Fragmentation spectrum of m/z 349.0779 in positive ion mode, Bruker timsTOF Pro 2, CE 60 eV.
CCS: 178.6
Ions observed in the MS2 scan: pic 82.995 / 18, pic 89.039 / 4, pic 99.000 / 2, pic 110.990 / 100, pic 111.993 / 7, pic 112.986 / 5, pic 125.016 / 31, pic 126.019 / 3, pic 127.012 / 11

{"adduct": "[M+H]+", "formula": "C17H17ClN2O2S", "groups": "amide, benzene ring, piperazine, thiophene, aryl chloride", "smiles": "c1cscc1C(=O)N1CCN(C(=O)Cc2ccc(Cl)cc2)CC1", "name": "2-(4-chlorophenyl)-1-[4-(thiophene-3-carbonyl)piperazin-1-yl]ethan-1-one"}
